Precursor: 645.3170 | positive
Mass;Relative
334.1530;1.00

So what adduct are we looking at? [2M+Na]+. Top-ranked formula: C18H21N3O2. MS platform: Bruker timsTOF Pro 2. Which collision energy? 40 eV. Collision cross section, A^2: 253.3.
